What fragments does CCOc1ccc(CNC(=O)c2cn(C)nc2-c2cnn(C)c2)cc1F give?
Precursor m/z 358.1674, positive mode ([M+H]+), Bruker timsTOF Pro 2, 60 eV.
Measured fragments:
big peaks, 30-100%: m/z 125.0406 [C7H6FO+]
mid-size peaks, 5-30%: m/z 189.0777, 148.0514, 105.0346, 77.0404
small peaks, 0-5%: m/z 120.0562
CCS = 191.4
